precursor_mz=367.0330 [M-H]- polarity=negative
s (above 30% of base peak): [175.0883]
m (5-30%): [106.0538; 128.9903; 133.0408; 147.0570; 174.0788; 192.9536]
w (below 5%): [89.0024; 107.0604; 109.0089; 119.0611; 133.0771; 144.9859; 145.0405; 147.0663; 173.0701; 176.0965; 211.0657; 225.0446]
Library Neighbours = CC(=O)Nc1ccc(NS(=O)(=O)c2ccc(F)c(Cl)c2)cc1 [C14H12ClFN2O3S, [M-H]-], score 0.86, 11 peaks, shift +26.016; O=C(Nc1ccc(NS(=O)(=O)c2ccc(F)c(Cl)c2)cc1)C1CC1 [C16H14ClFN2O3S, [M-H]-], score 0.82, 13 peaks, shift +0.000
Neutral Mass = 368.0398
Candidate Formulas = C16H14ClFN2O3S (+1.4 ppm), C13H21Cl2F3S2 (-3.0 ppm), C8H18ClFN4O5S2 (+3.1 ppm), C14H5FN8O4 (-4.1 ppm); 183 CHNOPSFCl formulas within 10 ppm
Formula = C16H14ClFN2O3S
Fragments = 192.9536 C6H3ClFO2S-, 173.0701 C10H9N2O-, 145.0405 C8H5N2O-, 133.0408 C7H5N2O-, 106.0538 C6H6N2-
Smiles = O=C1CCCN1c1ccc(NS(=O)(=O)c2ccc(F)c(Cl)c2)cc1
Instrument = Bruker timsTOF Pro 2
Collision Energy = 60 eV
Ccs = 186.1
